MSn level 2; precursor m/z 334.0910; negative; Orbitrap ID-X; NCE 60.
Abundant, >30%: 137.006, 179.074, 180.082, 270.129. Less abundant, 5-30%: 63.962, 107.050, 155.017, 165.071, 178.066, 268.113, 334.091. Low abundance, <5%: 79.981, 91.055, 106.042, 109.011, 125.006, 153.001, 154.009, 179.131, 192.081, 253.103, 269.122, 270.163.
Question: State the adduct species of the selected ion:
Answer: [M-H]-
Question: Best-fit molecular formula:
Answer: C20H17NO2S
Question: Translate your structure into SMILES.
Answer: Cc1ccccc1S(=O)(=O)Nc1ccc2c(c1)Cc1ccccc1-2
